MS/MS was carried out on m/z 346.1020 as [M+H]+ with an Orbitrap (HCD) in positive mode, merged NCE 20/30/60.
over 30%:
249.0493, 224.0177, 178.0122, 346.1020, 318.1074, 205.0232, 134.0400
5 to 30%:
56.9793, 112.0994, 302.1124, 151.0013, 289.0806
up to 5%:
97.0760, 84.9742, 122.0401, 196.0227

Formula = C17H16FN3O2S
Groups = amide, lactam, benzene ring, piperazine, thiazole, aryl fluoride
Smiles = O=C(c1csc(-c2ccc(F)cc2)n1)N1CCN(C2CC2)C(=O)C1
